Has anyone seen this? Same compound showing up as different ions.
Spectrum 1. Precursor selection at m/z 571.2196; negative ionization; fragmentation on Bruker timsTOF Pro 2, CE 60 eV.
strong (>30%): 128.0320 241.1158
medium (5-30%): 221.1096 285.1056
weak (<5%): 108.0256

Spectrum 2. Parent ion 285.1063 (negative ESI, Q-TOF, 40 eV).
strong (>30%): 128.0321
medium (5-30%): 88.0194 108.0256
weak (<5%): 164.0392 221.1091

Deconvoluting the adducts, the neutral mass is 286.1134 from 571.2196 as [2M-H]-, 286.1136 from 285.1063 as [M-H]-.
{"formula": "C13H16F2N2O3", "fragments": "from the [2M-H]- precursor, 285.1056 C13H15F2N2O3-; 241.1158 C12H15F2N2O-; 221.1096 C12H14FN2O-; 128.0320 C6H4F2N-", "smiles": "CC(C)(C)C(NC(=O)c1ccc(C(F)F)nc1)C(=O)O"}
